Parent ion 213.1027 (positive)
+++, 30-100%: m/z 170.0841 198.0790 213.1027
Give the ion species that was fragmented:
[M+H]+
Mass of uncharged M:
212.0950
Possible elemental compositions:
C5H14ClFN6 (+0.8 ppm), C13H12N2O (+2.2 ppm), C10H13FN2O2 (-3.2 ppm)
Elemental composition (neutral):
C13H12N2O
Formula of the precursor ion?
C13H13N2O+
Chemotaxonomic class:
Alkaloids and derivatives > Harmala alkaloids
State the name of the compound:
Harmine
Top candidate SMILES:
COc1ccc2c(c1)[nH]c1c(C)nccc12
Organisms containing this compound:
Peganum harmala, Passiflora incarnata, Peganum nigellastrum, Banisteriopsis caapi and others
Instrument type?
Orbitrap ID-X
Which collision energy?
45% (normalized)
